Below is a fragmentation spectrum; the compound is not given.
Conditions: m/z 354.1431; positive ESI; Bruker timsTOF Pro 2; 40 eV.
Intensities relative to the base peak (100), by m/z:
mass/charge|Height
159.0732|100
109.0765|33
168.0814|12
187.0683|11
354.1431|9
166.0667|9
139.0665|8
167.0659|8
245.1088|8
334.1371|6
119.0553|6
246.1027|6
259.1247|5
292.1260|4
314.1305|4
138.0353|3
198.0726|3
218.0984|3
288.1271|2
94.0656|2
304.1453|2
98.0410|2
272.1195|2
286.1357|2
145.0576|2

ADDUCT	[M+H]+
NEUTRAL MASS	353.1351
PRECURSOR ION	C17H19F3N3O2+
FRAGMENTS	334.1371 C17H18F2N3O2+, 246.1027 C16H12N3+, 187.0683 C8H9F2N2O+, 168.0814 C9H11FNO+, 166.0667 C9H9FNO+, 159.0732 C7H9F2N2+, 139.0665 C7H8FN2+, 109.0765 C6H9N2+
NEUTRAL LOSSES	FH (hydrogen fluoride) to 334.1371
FORMULA	C17H18F3N3O2
RDBE	9
GROUPS	amide, benzene ring, pyrazole, aryl fluoride
SMILES	Cc1nn(C(F)F)c(C)c1CC(=O)N1CC(C)Oc2cc(F)ccc21
